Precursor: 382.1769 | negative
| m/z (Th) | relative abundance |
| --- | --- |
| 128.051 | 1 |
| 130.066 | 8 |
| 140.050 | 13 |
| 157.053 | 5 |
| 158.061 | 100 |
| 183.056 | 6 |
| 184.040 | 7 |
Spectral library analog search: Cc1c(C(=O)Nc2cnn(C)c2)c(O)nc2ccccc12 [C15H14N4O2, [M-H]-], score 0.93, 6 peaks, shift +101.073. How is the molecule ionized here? [M-H]-. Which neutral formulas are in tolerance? C21H25N3O4 (-0.9 ppm), C16H34ClN3OS2 (+2.6 ppm), C16H28ClF6N (+7.1 ppm); 68 CHNOPSFCl formulas within 10 ppm. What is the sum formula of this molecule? C21H25N3O4. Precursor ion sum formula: C21H24N3O4-. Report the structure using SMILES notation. Cc1c(C(=O)N2CCCC(C(=O)N3CCOCC3)C2)c(O)nc2ccccc12. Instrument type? Bruker timsTOF Pro 2. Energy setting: 60 eV. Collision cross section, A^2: 189.0.
